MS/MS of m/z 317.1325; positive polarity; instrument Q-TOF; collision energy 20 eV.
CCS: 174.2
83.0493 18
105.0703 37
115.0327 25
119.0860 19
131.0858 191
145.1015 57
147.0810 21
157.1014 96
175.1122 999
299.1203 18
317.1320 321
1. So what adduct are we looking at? [M+H]+
2. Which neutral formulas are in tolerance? C17H17F5 (+0.6 ppm), C17H20N2O2S (+2.1 ppm), C9H24N4O4S2 (+4.2 ppm); 52 CHNOPSFCl formulas within 10 ppm
3. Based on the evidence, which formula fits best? C17H20N2O2S
4. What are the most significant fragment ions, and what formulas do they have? 175.1122 C12H15O+; 157.1014 C12H13+; 145.1015 C11H13+; 131.0858 C10H11+; 105.0703 C8H9+
5. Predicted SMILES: Cc1ccccc1C1(C(=O)NCc2nccs2)CCOCC1
